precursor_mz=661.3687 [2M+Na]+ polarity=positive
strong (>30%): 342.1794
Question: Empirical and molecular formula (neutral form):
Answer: C17H25N3O3
Question: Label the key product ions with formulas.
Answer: 342.1794 C17H25N3NaO3+
Question: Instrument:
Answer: Bruker timsTOF Pro 2
Question: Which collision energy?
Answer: 20 eV
Question: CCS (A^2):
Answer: 259.7
